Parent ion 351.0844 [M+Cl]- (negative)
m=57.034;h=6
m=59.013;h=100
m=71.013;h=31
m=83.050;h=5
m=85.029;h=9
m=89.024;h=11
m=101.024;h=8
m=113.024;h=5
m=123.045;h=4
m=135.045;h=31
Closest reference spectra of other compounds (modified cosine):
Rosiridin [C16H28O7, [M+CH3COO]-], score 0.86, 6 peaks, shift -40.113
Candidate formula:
C14H20O8
Substructure-indicative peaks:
113.024 = hexuronic-acid or hexose ring fragment, 59.013 = acetate or sugar cross-ring ion
Compound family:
Organic oxygen compounds > Organooxygen compounds > Carbohydrates and carbohydrate conjugates
Which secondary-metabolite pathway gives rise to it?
Shikimates and Phenylpropanoids; Phenylethanoids (C6-C2); Phenylethanoids
Which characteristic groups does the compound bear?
phenol; alcohol; glycoside; benzene ring
Tentative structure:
C(Cc1ccc(O)c(O)c1)OC1OC(CO)C(O)C(O)C1O
Name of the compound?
dopaol beta-D-glucoside
Organisms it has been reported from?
Sargentodoxa cuneata, Marchantia polymorpha, Aconitum napellus and others
Instrument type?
Orbitrap ID-X
Energy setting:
NCE 60%
